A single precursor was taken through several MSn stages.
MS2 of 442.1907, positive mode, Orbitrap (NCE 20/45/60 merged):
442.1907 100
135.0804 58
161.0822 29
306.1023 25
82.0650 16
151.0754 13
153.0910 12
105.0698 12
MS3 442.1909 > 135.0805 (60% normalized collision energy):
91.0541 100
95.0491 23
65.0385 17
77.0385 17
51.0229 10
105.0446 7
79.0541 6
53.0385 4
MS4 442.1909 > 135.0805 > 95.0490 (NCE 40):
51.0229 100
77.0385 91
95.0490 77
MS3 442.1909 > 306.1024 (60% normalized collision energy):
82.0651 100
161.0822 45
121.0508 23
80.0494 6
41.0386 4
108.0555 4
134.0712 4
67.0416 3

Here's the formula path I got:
C22H28N5O3S+ -(C13H17N5O2S)-> C9H11O+ -(C3H4)-> C6H7O+
Anyone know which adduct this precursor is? [M+H]+. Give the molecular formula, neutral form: C22H27N5O3S. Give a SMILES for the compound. COc1cc(C)c(S(=O)(=O)N2CCC(c3nnc4ccc(C5CC5)nn34)CC2)cc1C.
